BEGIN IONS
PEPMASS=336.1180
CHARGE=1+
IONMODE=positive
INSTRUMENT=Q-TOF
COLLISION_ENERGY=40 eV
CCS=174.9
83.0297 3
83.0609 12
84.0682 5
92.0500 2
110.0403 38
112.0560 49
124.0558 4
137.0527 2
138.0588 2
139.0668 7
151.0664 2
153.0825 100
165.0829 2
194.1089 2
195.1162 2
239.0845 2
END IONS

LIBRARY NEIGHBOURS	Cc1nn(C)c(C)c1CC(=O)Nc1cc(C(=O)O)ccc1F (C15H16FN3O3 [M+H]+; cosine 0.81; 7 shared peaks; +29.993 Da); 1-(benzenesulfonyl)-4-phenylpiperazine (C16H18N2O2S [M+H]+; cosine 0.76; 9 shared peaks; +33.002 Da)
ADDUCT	[M+H]+
CANDIDATE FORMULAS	C11H21F3NO5P (-0.7 ppm), C16H18FN3O2S (+1.0 ppm), C13H19ClF5NO (+9.5 ppm), C10H19Cl2N9 (-9.9 ppm); 68 CHNOPSFCl formulas within 10 ppm
FORMULA	C16H18FN3O2S
FRAGMENTS	153.0825 C8H10FN2+; 112.0560 C6H7FN+; 110.0403 C6H5FN+
SMILES	O=S(=O)(c1ccccc1)N1CCN(Cc2cncc(F)c2)CC1
